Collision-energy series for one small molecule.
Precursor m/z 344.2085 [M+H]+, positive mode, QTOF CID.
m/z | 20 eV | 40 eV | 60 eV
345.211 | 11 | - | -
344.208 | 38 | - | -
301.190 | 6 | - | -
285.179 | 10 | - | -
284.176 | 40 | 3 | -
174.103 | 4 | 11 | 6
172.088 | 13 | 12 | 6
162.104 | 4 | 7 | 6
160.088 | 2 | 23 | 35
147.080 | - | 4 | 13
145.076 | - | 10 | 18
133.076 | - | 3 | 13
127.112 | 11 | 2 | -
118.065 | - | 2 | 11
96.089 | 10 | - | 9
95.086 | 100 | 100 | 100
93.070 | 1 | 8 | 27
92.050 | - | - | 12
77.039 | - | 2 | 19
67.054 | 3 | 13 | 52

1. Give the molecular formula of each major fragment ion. 127.112 C8H15O+, 118.065 C8H8N+, 95.086 C7H11+, 93.070 C7H9+, 92.050 C6H6N+, 77.039 C6H5+, 67.054 C5H7+
2. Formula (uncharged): C18H25N5O2
3. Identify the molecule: 1-(2-methoxyethyl)-N-[4-methyl-3-(5-methyl-1H-1,2,3,4-tetrazol-1-yl)phenyl]cyclopentane-1-carboxamide
4. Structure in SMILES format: n1nnn(-c2cc(NC(=O)C3(CCOC)CCCC3)ccc2C)c1C
